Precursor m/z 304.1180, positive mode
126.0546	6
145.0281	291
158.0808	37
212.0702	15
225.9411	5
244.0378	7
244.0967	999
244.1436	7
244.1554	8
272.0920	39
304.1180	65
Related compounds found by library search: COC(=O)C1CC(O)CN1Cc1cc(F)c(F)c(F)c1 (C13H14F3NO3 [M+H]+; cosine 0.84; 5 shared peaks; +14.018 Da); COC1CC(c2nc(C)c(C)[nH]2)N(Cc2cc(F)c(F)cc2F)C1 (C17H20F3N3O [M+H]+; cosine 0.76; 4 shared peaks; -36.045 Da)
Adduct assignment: [M+H]+
Formula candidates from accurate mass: C12H13F4N5 (+0.1 ppm), C16H17NO5 (+0.2 ppm), C7H19F2N7S2 (-1.4 ppm); 19 CHNOPSFCl formulas within 5 ppm
So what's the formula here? C16H17NO5
IHD? 9
SMILES: C1C(OC)CC(C(=O)OC)N1C(=O)c1cc2ccccc2o1
Instrument: Orbitrap ID-X
Energy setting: NCE 20
